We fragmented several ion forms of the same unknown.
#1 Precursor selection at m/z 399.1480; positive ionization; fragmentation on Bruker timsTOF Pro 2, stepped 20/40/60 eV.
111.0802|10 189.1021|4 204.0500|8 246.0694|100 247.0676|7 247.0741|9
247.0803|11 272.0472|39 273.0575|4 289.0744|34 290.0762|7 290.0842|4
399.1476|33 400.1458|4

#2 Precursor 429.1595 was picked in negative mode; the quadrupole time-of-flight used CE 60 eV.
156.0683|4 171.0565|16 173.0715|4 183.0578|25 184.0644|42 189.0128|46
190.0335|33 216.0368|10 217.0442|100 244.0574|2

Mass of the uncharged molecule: 430.1669 from 399.1480 as [M+H-CH3OH]+, 430.1668 from 429.1595 as [M-H]-.
{"formula": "C21H26N4O4S", "fragments": "from the [M-H]- precursor, 217.0442 C11H9N2OS-; 216.0368 C11H8N2OS-", "smiles": "COC1(C(C)NC(=O)Nc2nc(-c3ccc4c(c3)CCC(=O)N4)cs2)CCOCC1"}
